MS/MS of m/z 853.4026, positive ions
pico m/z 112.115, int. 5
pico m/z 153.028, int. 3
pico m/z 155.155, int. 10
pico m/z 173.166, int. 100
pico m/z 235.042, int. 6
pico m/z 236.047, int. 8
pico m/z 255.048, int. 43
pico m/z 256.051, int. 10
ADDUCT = [2M+H]+
FORMULA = C19H25F3N6O2
FRAGMENTS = 173.166 C9H21N2O+, 155.155 C9H19N2+
SMILES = CC1CN(CC(C)(C)O)CCN1C(=O)Nc1ccn(-c2ncccc2C(F)(F)F)n1
INSTRUMENT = Bruker timsTOF Pro 2
COLLISION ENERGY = 60 eV
CCS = 274.9
